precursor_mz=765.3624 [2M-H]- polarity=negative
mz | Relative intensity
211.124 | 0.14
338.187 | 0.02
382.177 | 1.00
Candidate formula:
C21H25N3O4
Exercise: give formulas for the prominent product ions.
382.177 C21H24N3O4-; 211.124 C14H15N2-
Write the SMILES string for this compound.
CCc1ccc(-n2nc(C(=O)N3CC(C)OC(C(=O)O)C3)c3c2CCC3)cc1
Instrument:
Bruker timsTOF Pro 2
CE:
60 eV
Collision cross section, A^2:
270.5
